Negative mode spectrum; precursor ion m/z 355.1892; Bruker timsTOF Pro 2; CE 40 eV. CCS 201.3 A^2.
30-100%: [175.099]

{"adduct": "[M-H]-", "formula": "C18H24N6O2", "fragments": "175.099 C9H11N4-", "rdbe": "10", "smiles": "CCCc1noc(CCCC(=O)Nc2ccc3nnc(C(C)C)n3c2)n1"}
